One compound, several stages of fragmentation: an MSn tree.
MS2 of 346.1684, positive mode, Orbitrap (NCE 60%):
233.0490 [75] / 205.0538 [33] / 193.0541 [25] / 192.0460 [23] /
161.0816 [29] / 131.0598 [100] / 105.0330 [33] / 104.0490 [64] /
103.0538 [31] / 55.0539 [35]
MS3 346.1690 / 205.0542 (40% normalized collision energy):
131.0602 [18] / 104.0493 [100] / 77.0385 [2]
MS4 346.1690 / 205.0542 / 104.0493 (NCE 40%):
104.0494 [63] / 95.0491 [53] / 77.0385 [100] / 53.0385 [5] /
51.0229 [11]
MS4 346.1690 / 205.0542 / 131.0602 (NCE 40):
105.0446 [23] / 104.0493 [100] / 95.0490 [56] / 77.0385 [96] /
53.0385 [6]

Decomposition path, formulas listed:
C17H24N5OS+, minus C8H15NO gives C9H9N4S+, minus C2H3N3S gives C7H6N+
{"adduct": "[M+H]+", "formula": "C17H23N5OS", "smiles": "CC1CCCCC1NC(=O)CSc1nnc(-c2ccccc2)n1N"}
